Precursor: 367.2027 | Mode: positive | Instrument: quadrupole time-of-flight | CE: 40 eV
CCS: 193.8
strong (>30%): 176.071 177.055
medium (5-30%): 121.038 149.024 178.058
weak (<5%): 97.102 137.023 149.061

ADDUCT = [M+H]+
FORMULA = C22H26N2O3
FRAGMENTS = 177.055 C10H9O3+, 176.071 C10H10NO2+, 149.024 C8H5O3+, 121.038 C6H5N2O+, 97.102 C7H13+
GROUPS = amide, benzene ring, pyridine
SMILES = O=C(c1ccc2c(c1)OCCCO2)N(CC1CCCCC1)c1ccccn1
